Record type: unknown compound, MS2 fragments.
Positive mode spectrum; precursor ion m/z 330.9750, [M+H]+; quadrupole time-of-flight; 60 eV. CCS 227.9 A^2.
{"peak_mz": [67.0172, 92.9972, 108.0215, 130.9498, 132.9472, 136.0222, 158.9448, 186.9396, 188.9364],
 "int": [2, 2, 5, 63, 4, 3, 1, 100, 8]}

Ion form [M+H]+; neutral M computed as 330.9750 - 1.0073 = 329.9677.
Elemental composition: C11H11BrN2O3S, +1.1 ppm, RDBE 7.
Sub-formulas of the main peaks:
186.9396 C6H4BrO2+, loss of C5H8N2OS
130.9498 C4H4Br+, loss of C7H8N2O3S
108.0215 C6H4O2+, loss of C5H8BrN2OS
Substructures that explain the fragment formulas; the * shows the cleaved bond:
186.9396 *C(=O)c1oc(Br)cc1C
108.0215 *C(=O)c1oc(*)cc1C
Output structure COCc1csc(NC(=O)c2oc(Br)cc2C)n1, formula C11H11BrN2O3S.
